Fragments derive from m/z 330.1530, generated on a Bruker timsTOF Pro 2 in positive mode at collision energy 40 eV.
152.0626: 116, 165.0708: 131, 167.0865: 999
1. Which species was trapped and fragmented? [M+H]+
2. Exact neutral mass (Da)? 329.1449
3. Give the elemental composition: C19H23NO2S
4. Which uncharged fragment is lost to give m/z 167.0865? C6H13NO2S
5. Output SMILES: CS(=O)(=O)C1CCCN(C(c2ccccc2)c2ccccc2)C1
